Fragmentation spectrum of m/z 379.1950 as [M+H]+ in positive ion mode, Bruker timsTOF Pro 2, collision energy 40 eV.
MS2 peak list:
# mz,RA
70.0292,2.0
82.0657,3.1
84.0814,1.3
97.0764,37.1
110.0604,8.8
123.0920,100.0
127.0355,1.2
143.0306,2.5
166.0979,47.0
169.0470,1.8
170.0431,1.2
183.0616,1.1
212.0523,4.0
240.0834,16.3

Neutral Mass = 378.1867
Precursor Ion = C19H25F2N4O2+
Fragments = 240.0834 C12H12F2NO2+; 212.0523 C10H8F2NO2+; 166.0979 C8H12N3O+; 123.0920 C7H11N2+; 110.0604 C6H8NO+; 97.0764 C5H9N2+; 82.0657 C5H8N+
Formula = C19H24F2N4O2
Rdbe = 9
Groups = urea, benzene ring, piperidine, pyrazole, aryl fluoride
Smiles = Cc1nn(C)cc1C(C)NC(=O)N1CCC(Oc2ccc(F)cc2F)CC1
Name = 4-(2,4-difluorophenoxy)-N-[1-(1,3-dimethyl-1H-pyrazol-4-yl)ethyl]piperidine-1-carboxamide
